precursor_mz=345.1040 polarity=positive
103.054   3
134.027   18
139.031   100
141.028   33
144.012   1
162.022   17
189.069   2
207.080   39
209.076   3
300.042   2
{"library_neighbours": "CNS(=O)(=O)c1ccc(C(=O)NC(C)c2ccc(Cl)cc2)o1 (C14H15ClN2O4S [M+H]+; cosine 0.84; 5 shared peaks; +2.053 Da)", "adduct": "[M+H]+", "formula": "C15H21ClN2O3S", "fragments": "162.022 C5H8NO3S+, 139.031 C8H8Cl+, 134.027 C4H8NO2S+, 103.054 C8H7+", "groups": "amide; benzene ring; aryl chloride", "smiles": "CC(NC(=O)CS(=O)C(C)c1ccccc1Cl)C(=O)N(C)C", "instrument": "Bruker timsTOF Pro 2", "collision_energy": "20 eV", "ccs": "173.3"}
